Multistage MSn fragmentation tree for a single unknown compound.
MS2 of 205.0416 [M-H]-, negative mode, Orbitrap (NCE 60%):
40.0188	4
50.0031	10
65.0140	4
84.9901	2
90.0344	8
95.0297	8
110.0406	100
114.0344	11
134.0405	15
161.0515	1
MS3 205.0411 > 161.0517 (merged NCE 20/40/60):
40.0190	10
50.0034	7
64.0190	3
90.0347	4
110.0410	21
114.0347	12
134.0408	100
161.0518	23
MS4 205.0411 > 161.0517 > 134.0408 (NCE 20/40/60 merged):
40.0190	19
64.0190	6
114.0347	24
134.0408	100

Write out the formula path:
C10H6FN2O2- -(CO2)-> C9H6FN2- -(CHN)-> C8H5FN-
MolecularFormula: C10H7FN2O2
SMILES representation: O=C(O)c1cnn(-c2ccc(F)cc2)c1
Substance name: 1-(4-fluorophenyl)-1H-pyrazole-4-carboxylic acid
